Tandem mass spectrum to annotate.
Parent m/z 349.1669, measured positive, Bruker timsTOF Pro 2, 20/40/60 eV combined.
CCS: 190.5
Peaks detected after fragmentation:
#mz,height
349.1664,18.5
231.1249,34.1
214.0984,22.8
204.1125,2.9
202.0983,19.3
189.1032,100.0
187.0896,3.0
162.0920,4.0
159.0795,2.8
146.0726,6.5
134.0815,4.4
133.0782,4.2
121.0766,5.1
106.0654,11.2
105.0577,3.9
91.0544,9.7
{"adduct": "[M+H]+", "neutral_mass": "348.1586", "precursor_ion": "C20H21N4O2+", "fragments": "231.1249 C12H15N4O+; 214.0984 C12H12N3O+; 189.1032 C11H13N2O+; 106.0654 C7H8N+; 91.0544 C7H7+", "diagnostic_ions": "91.0544 = benzyl/tropylium", "formula": "C20H20N4O2", "rdbe": "13", "groups": "lactam, aniline nitrogen, benzene ring", "smiles": "C1CC(=O)N(c2ccc(NCc3noc(Cc4ccccc4)n3)cc2)C1"}
